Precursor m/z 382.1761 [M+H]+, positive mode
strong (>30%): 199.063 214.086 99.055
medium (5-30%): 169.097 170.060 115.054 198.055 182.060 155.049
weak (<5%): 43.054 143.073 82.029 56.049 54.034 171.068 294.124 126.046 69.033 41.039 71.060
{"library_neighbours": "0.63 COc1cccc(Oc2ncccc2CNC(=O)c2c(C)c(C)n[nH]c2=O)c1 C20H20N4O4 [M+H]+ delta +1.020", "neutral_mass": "381.1689", "candidate_formulas": "C21H23N3O4 (-0.1 ppm), C16H32ClN3OS2 (+3.4 ppm), C15H32N3O2PS2 (+3.9 ppm), C20H28ClNO4 (-4.9 ppm); 42 CHNOPSFCl formulas within 5 ppm", "formula": "C21H23N3O4", "smiles": "COc1cc2c(cc1NC(=O)CC(C)=NNC(=O)C(C)C)oc1ccccc12", "name": "3-(isobutyrylhydrazono)-N-(2-methoxydibenzo[b,d]furan-3-yl)butanamide", "instrument": "Orbitrap ID-X, MSn scans merged into one pseudo-MS2", "collision_energy": "stepped or merged NCE 15/20/40/60"}
